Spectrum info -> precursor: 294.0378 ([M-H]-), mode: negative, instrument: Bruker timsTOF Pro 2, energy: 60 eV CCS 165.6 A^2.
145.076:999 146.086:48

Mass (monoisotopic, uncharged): 295.0449
What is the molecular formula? C12H13N3O2S2
Translate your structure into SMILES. C(=O)(O)CSc1nnc(Nc2c(C)cccc2C)s1
Library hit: 2-({5-[(2,6-dimethylphenyl)amino]-1,3,4-thiadiazol-2-yl}sulfanyl)acetic acid
